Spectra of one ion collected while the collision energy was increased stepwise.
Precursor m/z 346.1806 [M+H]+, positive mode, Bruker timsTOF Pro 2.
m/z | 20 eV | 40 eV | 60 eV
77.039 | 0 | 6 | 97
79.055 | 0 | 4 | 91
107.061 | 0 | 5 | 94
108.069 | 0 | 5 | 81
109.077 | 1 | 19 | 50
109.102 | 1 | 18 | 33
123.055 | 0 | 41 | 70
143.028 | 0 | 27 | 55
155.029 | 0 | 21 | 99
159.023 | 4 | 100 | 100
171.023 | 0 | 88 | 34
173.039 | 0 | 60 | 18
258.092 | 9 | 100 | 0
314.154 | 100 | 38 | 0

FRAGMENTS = 314.154 C14H24N3O3S+; 258.092 C10H16N3O3S+; 155.029 C6H7N2OS+; 143.028 C5H7N2OS+; 123.055 C6H7N2O+; 109.102 C8H13+; 109.077 C6H9N2+; 108.069 C6H8N2+
FORMULA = C15H27N3O4S
NAME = 1-(methoxymethyl)-3,5-dimethyl-N-(2,2,5,5-tetramethyloxolan-3-yl)-1H-pyrazole-4-sulfonamide
SMILES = COCn1nc(C)c(S(=O)(=O)NC2CC(C)(C)OC2(C)C)c1C
